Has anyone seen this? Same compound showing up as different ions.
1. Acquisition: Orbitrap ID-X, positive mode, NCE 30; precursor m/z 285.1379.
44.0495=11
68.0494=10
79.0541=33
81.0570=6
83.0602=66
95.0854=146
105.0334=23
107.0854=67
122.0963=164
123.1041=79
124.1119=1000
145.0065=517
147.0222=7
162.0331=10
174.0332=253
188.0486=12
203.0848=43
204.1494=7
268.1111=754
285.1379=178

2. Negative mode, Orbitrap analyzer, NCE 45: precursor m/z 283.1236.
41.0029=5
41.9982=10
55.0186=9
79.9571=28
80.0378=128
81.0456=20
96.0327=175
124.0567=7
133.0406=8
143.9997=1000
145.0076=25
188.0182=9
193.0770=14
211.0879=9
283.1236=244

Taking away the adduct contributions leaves 284.1306 from 285.1379 as [M+H]+; 284.1309 from 283.1236 as [M-H]-.
Composition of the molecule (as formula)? C12H20N4O2S. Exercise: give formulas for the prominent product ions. from the [M-H]- precursor, 143.9997 C4H4N2O2S-; 80.0378 C4H4N2-. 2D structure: Cc1[nH]ncc1S(=O)(=O)N1CC2CCCC(N)C2C1.
